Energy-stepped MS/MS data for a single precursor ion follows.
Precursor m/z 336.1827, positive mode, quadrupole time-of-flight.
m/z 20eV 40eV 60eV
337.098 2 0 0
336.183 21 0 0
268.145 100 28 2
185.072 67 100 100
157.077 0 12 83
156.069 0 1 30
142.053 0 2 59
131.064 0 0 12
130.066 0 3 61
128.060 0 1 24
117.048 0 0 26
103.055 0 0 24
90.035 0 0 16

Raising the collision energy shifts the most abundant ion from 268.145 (C16H18N3O+) to 185.072 (C11H9N2O+).
Ionized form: [M+H]+
Can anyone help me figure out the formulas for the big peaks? 268.145 C16H18N3O+; 185.072 C11H9N2O+; 157.077 C10H9N2+; 156.069 C10H8N2+; 142.053 C9H6N2+; 130.066 C9H8N+; 90.035 C6H4N+
Anyone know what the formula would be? C19H21N5O
Assigned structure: Cc1cnn(-c2ccc(C(=O)N3CCCC3Cn3cccn3)cc2)c1
